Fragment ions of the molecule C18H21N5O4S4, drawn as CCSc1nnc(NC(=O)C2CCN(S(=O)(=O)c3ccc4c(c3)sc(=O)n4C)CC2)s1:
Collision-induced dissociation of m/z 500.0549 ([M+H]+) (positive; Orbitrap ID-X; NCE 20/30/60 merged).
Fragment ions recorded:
MODERATE (5-30%): 82.0650 [C5H8N+] 133.9841 [C2H4N3S2+] 164.0164 [C8H6NOS+] 182.0271 | MAJOR (above 30% of base peak): 162.0154 [C4H8N3S2+] 180.0114 192.0226 [C8H6N3OS+] 227.9785 [C8H6NO3S2+] 257.0049 [C9H9N2O3S2+] 311.0521 [C13H15N2O3S2+] 339.0466 [C14H15N2O4S2+] 500.0545 [C18H22N5O4S4+]
